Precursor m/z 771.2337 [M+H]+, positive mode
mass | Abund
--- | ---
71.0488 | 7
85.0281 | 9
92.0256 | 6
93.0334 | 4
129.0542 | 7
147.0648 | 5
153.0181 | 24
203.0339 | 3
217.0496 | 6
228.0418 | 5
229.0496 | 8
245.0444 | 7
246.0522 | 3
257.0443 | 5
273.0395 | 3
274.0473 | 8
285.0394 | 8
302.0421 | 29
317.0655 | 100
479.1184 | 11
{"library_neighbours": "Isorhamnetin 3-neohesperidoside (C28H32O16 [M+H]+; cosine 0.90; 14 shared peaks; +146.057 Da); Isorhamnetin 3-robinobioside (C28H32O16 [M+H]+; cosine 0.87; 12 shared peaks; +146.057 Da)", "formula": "C34H42O20", "precursor_ion": "C34H43O20+", "np_class": "Shikimates and Phenylpropanoids / Flavonoids", "smiles": "c1(=O)c(OC2OC(COC3OC(C)C(O)C(O)C3O)C(O)C(O)C2OC2OC(C)C(O)C(O)C2O)c(-c2ccc(O)c(OC)c2)oc2cc(O)cc(O)c12", "name": "Typhaneoside", "instrument": "Orbitrap ID-X, MSn scans merged into one pseudo-MS2", "collision_energy": "NCE 15/20/40/60 merged"}
